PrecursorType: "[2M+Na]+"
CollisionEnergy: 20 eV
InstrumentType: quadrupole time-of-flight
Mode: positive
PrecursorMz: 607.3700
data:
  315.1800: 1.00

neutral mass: 292.1899
formula: C15H24N4O2
rdbe: 6
